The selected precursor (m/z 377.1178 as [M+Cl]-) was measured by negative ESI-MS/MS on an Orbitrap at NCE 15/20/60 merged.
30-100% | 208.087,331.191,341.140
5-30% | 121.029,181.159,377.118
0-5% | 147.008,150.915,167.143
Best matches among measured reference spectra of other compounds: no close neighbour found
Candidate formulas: C21H18N4O (+1.0 ppm), C14H28Cl2N2O3 (+2.0 ppm), C9H21F2N8O2P (-2.7 ppm), C11H24F2N6S2 (+3.5 ppm), C20H22O5 (+4.9 ppm); 30 CHNOPSFCl formulas within 5 ppm
What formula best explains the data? C21H18N4O
What's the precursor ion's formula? C21H18ClN4O-
Which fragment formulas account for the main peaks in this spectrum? 341.140 C21H17N4O-
So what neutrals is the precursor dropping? ClH (hydrogen chloride) to 341.140
Note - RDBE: 15
Any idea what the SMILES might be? O=C(NCc1ccccc1)Nc1c(-c2ccccc2)nc2ccccn12
Give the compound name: 1-BENZYL-3-{2-PHENYLIMIDAZO[1,2-A]PYRIDIN-3-YL}UREA
